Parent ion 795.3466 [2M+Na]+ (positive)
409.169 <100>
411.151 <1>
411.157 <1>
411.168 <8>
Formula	C20H26N4O2S
Precursor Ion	C40H52N8NaO4S2+
Instrument	Bruker timsTOF Pro 2
Collision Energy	60 eV
Ccs	283.9
